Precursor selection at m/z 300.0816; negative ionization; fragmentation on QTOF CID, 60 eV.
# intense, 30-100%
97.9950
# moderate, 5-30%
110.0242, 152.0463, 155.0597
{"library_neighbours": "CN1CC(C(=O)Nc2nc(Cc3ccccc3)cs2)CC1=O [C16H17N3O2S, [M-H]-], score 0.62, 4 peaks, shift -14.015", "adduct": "[M-H]-", "candidate_formulas": "C15H15N3O2S (+1.3 ppm), C7H11F4N7O2 (-7.2 ppm), C7H14ClF2N7O2 (+7.7 ppm); 45 CHNOPSFCl formulas within 10 ppm", "formula": "C15H15N3O2S", "precursor_ion": "C15H14N3O2S-", "smiles": "O=C1CC(C(=O)Nc2nc(Cc3ccccc3)cs2)CN1", "name": "N-(4-benzyl-1,3-thiazol-2-yl)-5-oxopyrrolidine-3-carboxamide"}
